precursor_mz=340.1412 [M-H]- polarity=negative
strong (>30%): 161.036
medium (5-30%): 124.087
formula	C17H19N5O3
precursor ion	C17H18N5O3-
fragments	161.036 C8H5N2O2-, 124.087 C6H10N3-
smiles	c1(=O)[nH]c(=O)n(CCC(=O)Nc2cc(CCC)[nH]n2)c2ccccc12
instrument	Bruker timsTOF Pro 2
collision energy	60 eV
ccs	245.9
